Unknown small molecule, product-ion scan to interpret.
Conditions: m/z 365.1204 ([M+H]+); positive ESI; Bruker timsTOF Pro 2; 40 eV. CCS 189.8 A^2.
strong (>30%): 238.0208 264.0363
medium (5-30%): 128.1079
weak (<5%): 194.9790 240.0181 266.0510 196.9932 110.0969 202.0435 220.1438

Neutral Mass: 364.1125
Precursor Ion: C17H22ClN4OS+
Fragments: 264.0363 C12H11ClN3S+, 238.0208 C10H9ClN3S+, 194.9790 C8H4ClN2S+, 128.1079 C7H14NO+
Formula: C17H21ClN4OS
Smiles: OC1CCCC1N1CCN(c2ccc(-c3ccc(Cl)s3)nn2)CC1
